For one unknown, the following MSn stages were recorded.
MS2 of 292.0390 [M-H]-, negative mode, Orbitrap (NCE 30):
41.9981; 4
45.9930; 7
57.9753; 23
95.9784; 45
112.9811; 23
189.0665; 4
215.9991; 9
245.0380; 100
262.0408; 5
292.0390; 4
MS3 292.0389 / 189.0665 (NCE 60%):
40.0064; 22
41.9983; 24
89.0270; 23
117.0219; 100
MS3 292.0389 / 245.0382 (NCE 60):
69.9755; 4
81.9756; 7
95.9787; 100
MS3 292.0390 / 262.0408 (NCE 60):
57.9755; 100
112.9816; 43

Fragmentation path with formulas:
C12H10N3O4S-, minus HNO2 gives C12H9N2O2S-
C12H10N3O4S-, minus NO gives C12H10N2O3S-
Q: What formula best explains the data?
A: C12H11N3O4S
Q: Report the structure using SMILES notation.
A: CCOc1ccc(C(=O)Nc2ncc([N+](=O)[O-])s2)cc1
